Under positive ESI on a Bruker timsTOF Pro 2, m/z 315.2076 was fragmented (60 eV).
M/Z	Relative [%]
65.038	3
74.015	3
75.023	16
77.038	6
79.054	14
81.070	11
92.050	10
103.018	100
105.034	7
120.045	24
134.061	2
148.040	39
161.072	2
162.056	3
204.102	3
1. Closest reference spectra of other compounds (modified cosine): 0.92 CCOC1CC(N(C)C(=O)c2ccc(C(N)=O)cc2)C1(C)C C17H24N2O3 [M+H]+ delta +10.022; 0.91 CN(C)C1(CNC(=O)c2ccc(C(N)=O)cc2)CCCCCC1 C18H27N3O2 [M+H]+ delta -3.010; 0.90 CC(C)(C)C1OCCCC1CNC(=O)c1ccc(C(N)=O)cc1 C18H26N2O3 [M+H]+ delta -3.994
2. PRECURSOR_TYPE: [M+H-H2O]+
3. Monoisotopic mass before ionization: 332.2100
4. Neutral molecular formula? C19H28N2O3
5. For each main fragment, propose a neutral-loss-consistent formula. 148.040 C8H6NO2+, 120.045 C7H6NO+, 103.018 C7H3O+
6. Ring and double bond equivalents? 7
7. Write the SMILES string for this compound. CN(CC1(O)CCCC1)C(=O)c1ccc(C(=O)NC(C)(C)C)cc1
